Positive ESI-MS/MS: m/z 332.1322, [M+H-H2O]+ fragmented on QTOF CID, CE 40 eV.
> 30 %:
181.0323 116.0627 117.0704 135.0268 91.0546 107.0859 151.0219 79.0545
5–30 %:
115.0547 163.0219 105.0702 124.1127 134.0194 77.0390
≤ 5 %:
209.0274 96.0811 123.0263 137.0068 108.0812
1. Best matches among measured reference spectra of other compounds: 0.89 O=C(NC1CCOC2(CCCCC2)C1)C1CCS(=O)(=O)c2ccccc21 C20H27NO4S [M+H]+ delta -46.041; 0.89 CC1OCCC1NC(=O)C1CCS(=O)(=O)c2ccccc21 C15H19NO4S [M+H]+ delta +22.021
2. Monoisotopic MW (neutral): 349.1348
3. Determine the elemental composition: C18H23NO4S
4. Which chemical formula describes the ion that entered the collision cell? C18H22NO3S+
5. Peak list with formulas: 181.0323 C9H9O2S+, 117.0704 C9H9+, 116.0627 C9H8+
6. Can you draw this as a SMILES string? OC1(C2(CNC(=O)C3CCS(=O)(=O)c4ccccc43)CC2)CCC1
7. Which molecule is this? N-{[1-(1-hydroxycyclobutyl)cyclopropyl]methyl}-1,1-dioxo-3,4-dihydro-2H-1lambda6-benzothiopyran-4-carboxamide
